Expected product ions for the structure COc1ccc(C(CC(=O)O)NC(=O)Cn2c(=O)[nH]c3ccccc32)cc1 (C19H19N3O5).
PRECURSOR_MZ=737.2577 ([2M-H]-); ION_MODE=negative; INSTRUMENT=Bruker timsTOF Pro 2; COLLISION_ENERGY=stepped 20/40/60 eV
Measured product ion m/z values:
abundant [over 30%]: 368.127 | less abundant [5 to 30%]: 173.035 190.062 | low abundance [up to 5%]: 145.040
